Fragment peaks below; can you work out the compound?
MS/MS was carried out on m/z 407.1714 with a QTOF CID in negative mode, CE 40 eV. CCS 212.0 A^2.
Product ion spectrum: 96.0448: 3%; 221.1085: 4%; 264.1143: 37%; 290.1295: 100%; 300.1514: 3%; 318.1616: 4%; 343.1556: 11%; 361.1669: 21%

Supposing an [M+HCOO]- ion, M works out to 407.1714 - 44.9982 = 362.1732 Da.
Formula: C21H22N4O2, -3.0 ppm, RDBE 13 (one of 66 candidates at 10 ppm).
Annotated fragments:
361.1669 C21H21N4O2-, loss of formic acid from the adduct (CH2O2)
343.1556 C21H19N4O-, loss of CH4O3
318.1616 C20H20N3O-, loss of C2H3NO3
290.1295 C18H16N3O-, loss of C4H7NO3
264.1143 C16H14N3O-, loss of C6H9NO3
These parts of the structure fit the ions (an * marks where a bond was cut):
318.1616 *C1CC(NC(=O)c2ccc3c(c2)ncn3-c2cc(C)ccc2C)C1
264.1143 *NC(=O)c1ccc2c(c1)ncn2-c1cc(C)ccc1C
Thus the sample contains 1-(2,5-dimethylphenyl)-N-[(1s,3s)-3-carbamoylcyclobutyl]-1H-1,3-benzodiazole-5-carboxamide (C21H22N4O2), drawn as Cc1ccc(C)c(-n2cnc3cc(C(=O)NC4CC(C(N)=O)C4)ccc32)c1.
